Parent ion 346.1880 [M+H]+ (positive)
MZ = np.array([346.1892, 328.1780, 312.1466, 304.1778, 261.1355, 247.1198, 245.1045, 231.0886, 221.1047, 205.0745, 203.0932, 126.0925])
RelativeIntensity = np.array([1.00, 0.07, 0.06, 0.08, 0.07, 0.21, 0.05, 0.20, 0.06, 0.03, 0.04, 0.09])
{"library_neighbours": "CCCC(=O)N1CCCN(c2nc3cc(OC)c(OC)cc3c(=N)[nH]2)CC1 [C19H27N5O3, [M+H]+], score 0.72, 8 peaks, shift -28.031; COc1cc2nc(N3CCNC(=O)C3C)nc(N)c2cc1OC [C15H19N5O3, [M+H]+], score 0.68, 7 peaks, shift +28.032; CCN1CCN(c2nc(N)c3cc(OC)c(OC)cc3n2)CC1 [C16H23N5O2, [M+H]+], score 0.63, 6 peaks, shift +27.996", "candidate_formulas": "C17H23N5O3 (+1.8 ppm), C12H21F2N9O (-8.7 ppm), C10H28N5O6P (+8.7 ppm); 37 CHNOPSFCl formulas within 10 ppm", "formula": "C17H23N5O3", "smiles": "COc1cc2nc(N3CCN(C(C)=O)CC3C)nc(N)c2cc1OC", "instrument": "Bruker timsTOF Pro 2", "collision_energy": "20/40/60 eV combined", "ccs": "187.8"}
